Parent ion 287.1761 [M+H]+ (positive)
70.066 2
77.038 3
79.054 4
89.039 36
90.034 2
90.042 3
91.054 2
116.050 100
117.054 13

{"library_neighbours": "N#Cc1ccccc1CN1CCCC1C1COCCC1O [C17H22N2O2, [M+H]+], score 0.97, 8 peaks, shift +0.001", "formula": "C17H22N2O2", "fragments": "116.050 C8H6N+; 89.039 C7H5+; 79.054 C6H7+", "diagnostic_ions": "77.038 = phenyl", "smiles": "N#Cc1cccc(CN2CCCC2C2COCCC2O)c1", "instrument": "Bruker timsTOF Pro 2", "collision_energy": "60 eV", "ccs": "169.1"}
